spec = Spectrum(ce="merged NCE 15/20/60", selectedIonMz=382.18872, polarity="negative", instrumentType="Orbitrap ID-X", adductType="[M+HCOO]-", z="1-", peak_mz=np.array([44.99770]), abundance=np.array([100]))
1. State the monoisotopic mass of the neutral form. 337.1903
2. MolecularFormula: C19H23N5O
3. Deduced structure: n1c(N(C)CC2CCCCC2O)ccc2nnc(-c3ccccc3)n12
